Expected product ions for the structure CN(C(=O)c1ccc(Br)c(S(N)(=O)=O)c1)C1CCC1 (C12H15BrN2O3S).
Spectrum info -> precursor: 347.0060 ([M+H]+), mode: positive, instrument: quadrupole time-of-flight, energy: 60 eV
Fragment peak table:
intermediate, 5-30%: m/z 116.051 154.948 158.944 185.955 187.954 261.918
dominant, 30-100%: m/z 91.041 105.057 119.037 152.934 180.929 186.940
CCS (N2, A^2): 169.2
